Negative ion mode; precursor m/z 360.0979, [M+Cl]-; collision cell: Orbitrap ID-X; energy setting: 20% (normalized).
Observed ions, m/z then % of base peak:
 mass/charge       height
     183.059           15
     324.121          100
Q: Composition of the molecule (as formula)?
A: C15H23N3OS2
Q: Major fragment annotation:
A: 324.121 C15H22N3OS2-; 183.059 C8H11N2OS-
Q: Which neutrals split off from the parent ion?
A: ClH (hydrogen chloride) to 324.121
Q: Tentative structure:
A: CCc1c(C(=O)NNC(=S)NC2CCCCC2)csc1C
Q: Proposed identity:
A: N-cyclohexyl-2-[(4-ethyl-5-methyl-3-thienyl)carbonyl]hydrazinecarbothioamide
